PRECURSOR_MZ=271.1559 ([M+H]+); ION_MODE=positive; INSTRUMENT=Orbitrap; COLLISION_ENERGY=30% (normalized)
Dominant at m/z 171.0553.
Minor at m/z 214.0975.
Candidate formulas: C15H18N4O (+2.1 ppm), C11H23FO6 (+2.8 ppm), C15H26S2 (+3.8 ppm), C13H23N2O2P (-4.0 ppm); 8 CHNOPSFCl formulas within 5 ppm
Which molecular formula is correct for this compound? C15H18N4O
Peak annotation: 171.0553 C10H7N2O+
Which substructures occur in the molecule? amide, secondary amine, benzene ring, piperazine, pyrazole
Elucidated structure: CC1CN(C(=O)c2cnn(-c3ccccc3)c2)CCN1
